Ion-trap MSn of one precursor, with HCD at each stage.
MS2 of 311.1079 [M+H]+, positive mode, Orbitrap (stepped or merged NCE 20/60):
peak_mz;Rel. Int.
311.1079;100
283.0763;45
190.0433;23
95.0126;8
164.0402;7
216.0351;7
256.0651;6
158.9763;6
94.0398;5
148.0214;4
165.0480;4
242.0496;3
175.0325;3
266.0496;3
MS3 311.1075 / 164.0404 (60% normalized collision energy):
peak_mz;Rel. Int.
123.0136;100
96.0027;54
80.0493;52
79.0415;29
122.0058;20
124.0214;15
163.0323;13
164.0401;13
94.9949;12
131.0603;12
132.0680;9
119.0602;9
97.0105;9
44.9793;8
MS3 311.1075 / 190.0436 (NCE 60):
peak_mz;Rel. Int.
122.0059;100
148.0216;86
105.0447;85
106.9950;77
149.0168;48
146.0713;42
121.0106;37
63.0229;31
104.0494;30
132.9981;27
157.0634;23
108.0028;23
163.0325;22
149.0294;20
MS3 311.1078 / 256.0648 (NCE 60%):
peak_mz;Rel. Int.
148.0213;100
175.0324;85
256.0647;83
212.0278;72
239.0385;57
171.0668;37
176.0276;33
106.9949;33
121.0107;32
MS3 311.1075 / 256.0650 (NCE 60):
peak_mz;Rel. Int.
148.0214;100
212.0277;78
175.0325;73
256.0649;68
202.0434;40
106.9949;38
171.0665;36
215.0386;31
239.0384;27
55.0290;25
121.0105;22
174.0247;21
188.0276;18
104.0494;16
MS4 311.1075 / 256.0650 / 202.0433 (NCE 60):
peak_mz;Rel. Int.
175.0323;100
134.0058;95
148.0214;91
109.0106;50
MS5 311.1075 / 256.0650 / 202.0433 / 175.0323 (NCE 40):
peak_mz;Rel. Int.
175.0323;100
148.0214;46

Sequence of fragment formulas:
C15H15N6S+, minus C7H7N4 gives C8H8N2S+
C15H15N6S+, minus C3H5N gives C12H10N5S+, minus C2H2N2 gives C10H8N3S+, minus CHN gives C9H7N2S+
- Which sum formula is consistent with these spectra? C15H14N6S
- SMILES: CCn1cnc2c(Nc3ccc4sc(C)nc4c3)ncnc21
